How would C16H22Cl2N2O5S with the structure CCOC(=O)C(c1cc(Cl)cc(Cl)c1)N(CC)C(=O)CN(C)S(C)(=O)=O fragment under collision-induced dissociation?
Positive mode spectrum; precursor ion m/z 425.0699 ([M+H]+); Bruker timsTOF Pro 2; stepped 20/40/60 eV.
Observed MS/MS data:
# Low (0-5%)
230.9982 146.9773
# Mid (5-30%)
351.0344 202.0197 174.9718 158.9772
# High (30-100%)
379.0293 122.0279
